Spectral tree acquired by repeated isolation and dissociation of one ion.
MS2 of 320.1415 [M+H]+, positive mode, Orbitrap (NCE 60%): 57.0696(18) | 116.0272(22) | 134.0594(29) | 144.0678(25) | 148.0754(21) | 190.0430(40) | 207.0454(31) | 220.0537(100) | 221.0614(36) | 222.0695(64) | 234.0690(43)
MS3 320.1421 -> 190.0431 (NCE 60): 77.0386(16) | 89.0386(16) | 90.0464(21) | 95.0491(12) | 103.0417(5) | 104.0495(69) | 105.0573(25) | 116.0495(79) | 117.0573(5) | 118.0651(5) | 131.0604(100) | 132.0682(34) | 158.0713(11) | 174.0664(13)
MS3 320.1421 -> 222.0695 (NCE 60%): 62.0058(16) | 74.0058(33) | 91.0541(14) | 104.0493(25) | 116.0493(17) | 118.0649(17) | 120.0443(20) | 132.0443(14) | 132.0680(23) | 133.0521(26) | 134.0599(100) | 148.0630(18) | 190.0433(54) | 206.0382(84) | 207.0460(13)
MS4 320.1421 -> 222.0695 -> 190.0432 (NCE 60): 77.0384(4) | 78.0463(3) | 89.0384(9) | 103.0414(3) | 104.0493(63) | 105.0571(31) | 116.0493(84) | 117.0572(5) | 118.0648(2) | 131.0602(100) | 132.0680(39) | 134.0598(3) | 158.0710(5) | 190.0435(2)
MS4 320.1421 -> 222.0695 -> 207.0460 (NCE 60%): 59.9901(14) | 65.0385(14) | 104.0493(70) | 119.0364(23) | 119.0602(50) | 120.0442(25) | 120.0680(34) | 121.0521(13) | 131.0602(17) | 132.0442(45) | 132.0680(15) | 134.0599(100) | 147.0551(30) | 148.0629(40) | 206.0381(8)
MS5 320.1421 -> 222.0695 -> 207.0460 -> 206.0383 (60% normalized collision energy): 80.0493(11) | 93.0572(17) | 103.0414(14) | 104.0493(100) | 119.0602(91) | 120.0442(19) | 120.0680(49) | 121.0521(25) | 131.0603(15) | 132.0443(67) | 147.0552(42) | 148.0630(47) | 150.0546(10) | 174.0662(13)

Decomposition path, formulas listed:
C16H22N3O2S+ -(C7H14O2)-> C9H8N3S+
C16H22N3O2S+ -(C6H10O)-> C10H12N3OS+ -(CH4O)-> C9H8N3S+
C16H22N3O2S+ -(C6H10O)-> C10H12N3OS+ -(CH3)-> C9H9N3OS+ -(H)-> C9H8N3OS+
1. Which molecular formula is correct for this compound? C16H21N3O2S
2. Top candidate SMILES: COc1ccccc1-c1nnc(SCC(=O)C(C)(C)C)n1C
3. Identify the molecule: 1-{[5-(2-methoxyphenyl)-4-methyl-4H-1,2,4-triazol-3-yl]sulfanyl}-3,3-dimethylbutan-2-one
